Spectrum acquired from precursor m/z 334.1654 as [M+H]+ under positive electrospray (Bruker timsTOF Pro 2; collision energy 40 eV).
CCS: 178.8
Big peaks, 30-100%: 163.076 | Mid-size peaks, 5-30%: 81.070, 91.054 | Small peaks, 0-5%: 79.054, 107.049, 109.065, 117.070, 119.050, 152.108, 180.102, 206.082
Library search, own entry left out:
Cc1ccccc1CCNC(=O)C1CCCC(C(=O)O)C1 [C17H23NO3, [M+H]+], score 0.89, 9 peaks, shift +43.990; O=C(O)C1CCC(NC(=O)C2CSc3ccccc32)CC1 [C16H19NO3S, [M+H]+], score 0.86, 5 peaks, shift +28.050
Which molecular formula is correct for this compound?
C18H23NO5
Can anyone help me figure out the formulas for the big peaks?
180.102 C10H14NO2+, 163.076 C10H11O2+, 119.050 C8H7O+, 91.054 C7H7+, 81.070 C6H9+
Enter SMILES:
O=C(O)C1CCCC(C(=O)NCCc2ccc3c(c2)OCCO3)C1
